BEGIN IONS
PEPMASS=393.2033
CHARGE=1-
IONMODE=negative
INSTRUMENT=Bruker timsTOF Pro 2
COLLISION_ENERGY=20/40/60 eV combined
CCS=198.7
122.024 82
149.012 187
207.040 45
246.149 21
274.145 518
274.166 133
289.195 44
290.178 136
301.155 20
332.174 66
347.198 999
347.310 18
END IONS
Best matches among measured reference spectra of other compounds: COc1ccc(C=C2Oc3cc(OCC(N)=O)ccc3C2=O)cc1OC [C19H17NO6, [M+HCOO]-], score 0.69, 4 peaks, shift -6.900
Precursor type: [M+HCOO]-
Formula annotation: C19H28N2O4
Assigned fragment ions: 347.198 C19H27N2O4-, 332.174 C18H24N2O4-, 290.178 C17H24NO3-, 274.145 C16H20NO3-, 207.040 C9H7N2O4-
Which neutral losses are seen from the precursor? CH2O2 (formic acid from the adduct) to 347.198
Structural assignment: COc1ccc(NC(=O)CC(C)C2CCCCC2)cc1OCC(N)=O
